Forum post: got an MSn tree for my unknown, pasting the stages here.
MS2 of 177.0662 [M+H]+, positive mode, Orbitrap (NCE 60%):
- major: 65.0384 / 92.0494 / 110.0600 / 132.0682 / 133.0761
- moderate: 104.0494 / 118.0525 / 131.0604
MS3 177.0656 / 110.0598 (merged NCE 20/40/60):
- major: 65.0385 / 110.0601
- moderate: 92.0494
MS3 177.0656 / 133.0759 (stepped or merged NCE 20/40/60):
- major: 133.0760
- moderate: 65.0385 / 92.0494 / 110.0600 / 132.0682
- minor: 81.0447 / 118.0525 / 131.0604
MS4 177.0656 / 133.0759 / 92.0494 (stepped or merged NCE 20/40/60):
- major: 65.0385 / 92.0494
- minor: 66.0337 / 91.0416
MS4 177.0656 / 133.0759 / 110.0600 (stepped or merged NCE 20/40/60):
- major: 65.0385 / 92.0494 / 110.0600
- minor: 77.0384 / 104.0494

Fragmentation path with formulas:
C9H9N2O2+, minus CO2 gives C8H9N2+, minus C2H3N gives C6H6N+
1. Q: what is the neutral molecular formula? C9H8N2O2
2. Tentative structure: Cc1cccc2ncc(C(=O)O)n12
